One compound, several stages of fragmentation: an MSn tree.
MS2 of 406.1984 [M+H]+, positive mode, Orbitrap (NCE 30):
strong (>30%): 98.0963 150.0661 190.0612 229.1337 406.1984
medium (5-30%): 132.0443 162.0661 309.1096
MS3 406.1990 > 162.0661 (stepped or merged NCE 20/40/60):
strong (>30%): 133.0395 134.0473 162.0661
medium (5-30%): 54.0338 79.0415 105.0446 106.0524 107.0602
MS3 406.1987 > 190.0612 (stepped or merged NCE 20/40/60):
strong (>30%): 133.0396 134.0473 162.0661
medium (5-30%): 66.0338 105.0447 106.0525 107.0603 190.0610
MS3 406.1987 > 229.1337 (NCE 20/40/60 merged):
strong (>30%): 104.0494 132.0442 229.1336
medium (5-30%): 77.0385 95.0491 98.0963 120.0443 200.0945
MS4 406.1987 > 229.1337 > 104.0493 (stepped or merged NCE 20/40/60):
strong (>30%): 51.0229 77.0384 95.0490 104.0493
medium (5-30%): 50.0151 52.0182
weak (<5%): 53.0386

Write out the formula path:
C21H24N7O2+ -(C13H16N4O)-> C8H8N3O+
1. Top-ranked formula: C21H23N7O2
2. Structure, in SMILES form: Cc1cn2nc(OCC3CCN(C(=O)Cn4nnc5ccccc54)CC3)ccc2n1
